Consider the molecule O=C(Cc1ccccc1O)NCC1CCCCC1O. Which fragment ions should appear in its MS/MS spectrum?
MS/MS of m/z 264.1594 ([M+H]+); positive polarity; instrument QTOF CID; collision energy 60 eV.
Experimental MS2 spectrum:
| m/z | rel. int. | ion |
|---|---|---|
| 65.0403 | 4 | C5H5+ |
| 67.0538 | 21 | C5H7+ |
| 77.0383 | 100 | C6H5+ |
| 79.0537 | 40 | C6H7+ |
| 80.0616 | 4 | C6H8+ |
| 81.0705 | 3 | C6H9+ |
| 91.0538 | 4 | C7H7+ |
| 95.0857 | 19 | C7H11+ |
| 98.0970 | 3 | C6H12N+ |
| 107.0492 | 94 | C7H7O+ |
| 112.1150 | 2 |  |
CCS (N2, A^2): 162.4
